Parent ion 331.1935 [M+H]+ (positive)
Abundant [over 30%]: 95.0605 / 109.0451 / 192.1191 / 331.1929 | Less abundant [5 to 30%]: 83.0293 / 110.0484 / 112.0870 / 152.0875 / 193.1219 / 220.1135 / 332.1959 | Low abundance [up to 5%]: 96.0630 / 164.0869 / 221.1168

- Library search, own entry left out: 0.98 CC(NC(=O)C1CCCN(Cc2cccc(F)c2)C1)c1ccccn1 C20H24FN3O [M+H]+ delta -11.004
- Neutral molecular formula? C18H23FN4O
- Can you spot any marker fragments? 109.0451 = fluorobenzyl
- Molecular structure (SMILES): Cn1ccnc1CNC(=O)C1CCCN(Cc2cccc(F)c2)C1
- MS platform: Bruker timsTOF Pro 2
- Collision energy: 20/40/60 eV combined
- Collision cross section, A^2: 175.1
